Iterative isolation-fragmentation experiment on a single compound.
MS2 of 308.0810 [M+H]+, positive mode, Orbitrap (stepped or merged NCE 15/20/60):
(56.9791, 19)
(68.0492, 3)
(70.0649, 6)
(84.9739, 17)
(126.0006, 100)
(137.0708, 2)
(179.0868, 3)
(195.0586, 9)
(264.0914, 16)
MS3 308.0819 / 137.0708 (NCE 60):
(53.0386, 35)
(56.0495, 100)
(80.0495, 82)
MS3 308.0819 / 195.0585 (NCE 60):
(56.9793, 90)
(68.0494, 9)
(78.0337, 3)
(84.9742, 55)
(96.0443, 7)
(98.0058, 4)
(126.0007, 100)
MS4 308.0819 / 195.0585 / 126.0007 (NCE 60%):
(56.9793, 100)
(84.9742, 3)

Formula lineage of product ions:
C12H14N5O3S+, minus C3H3N3O2 gives C9H11N2OS+, minus C4H7N gives C5H4NOS+
Formula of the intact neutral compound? C12H13N5O3S
Structure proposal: Cc1nscc1C(=O)N1CCC(n2cc(C(=O)O)nn2)C1
